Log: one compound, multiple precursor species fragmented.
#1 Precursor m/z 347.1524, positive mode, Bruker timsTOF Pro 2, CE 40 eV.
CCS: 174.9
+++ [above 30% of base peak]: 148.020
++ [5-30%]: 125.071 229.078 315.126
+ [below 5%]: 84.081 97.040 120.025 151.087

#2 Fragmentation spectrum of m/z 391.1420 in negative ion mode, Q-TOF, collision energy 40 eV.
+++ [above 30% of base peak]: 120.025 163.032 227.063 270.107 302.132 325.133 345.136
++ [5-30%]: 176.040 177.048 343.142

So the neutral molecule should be 346.1451 from 347.1524 as [M+H]+; 346.1438 from 391.1420 as [M+HCOO]-.
Q: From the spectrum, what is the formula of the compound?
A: C17H19FN4O3
Q: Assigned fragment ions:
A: from the [M+HCOO]- precursor, 302.132 C16H17FN3O2-; 270.107 C15H13FN3O-; 227.063 C13H8FN2O-; 163.032 C8H4FN2O-; 120.025 C7H3FN-
Q: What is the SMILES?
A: COCCN1C(=O)NC2CN(C(=O)c3ccc(F)c(C#N)c3)CCC21
Q: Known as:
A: 5-[(3aR,7aS)-1-(2-methoxyethyl)-2-oxo-octahydro-1H-imidazo[4,5-c]pyridine-5-carbonyl]-2-fluorobenzonitrile
